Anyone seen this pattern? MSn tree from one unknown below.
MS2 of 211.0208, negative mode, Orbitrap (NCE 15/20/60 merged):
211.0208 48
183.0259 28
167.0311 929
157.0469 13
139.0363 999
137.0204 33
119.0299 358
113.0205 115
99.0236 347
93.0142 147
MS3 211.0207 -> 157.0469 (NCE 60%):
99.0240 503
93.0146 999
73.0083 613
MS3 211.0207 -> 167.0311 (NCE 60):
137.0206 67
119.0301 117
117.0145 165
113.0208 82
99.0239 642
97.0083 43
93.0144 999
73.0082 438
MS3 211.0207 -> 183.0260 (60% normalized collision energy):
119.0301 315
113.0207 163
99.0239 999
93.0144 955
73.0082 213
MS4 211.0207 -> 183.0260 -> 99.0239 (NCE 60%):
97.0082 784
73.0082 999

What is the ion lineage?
C10H5F2O3- -(CO2)-> C9H5F2O-
C10H5F2O3- -(CO)-> C9H5F2O2-
Identify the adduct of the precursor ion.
[M-H]-
Elemental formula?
C10H6F2O3
Candidate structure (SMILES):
Cc1c(C(=O)O)oc2c(F)cc(F)cc12
